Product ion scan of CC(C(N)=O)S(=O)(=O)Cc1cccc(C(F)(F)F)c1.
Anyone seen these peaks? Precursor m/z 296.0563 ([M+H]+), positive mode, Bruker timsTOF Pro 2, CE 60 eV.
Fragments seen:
83.029 8
90.046 3 C7H6+
99.023 9
109.045 100 C7H6F+
119.029 20 C8H4F+
139.036 13 C8H5F2+
147.034 4
159.042 69 C8H6F3+
Collision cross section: 154.9
